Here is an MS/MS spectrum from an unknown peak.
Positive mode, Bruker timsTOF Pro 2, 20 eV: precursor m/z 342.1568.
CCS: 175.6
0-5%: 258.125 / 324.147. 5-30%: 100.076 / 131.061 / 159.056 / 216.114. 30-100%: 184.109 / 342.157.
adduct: [M+H]+
precursor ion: C17H20N5O3+
formula: C17H19N5O3
groups: amide; benzene ring; morpholine; pyrazole
smiles: Cc1nnc(C2CN(C(=O)Cc3ccc4cn[nH]c4c3)CC(C)O2)o1
